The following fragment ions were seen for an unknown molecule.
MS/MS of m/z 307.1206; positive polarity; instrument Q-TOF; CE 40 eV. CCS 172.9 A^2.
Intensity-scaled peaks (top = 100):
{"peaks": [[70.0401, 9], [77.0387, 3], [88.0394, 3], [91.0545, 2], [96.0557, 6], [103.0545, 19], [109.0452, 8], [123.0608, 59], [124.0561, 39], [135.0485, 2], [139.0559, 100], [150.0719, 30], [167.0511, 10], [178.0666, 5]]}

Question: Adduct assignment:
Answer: [M+H]+
Question: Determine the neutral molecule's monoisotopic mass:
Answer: 306.1128
Question: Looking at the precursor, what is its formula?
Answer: C14H16FN4O3+
Question: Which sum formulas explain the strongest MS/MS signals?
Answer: 167.0511 C9H8FO2+; 150.0719 C9H9FN+; 139.0559 C8H8FO+; 124.0561 C7H7FN+; 123.0608 C8H8F+; 109.0452 C7H6F+; 103.0545 C8H7+; 70.0401 C2H4N3+
Question: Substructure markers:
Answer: 109.0452 = fluorobenzyl, 77.0387 = phenyl
Question: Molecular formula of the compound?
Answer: C14H15FN4O3
Question: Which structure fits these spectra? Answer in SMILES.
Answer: COC(=O)C(NC(=O)C(C)n1cncn1)c1ccccc1F
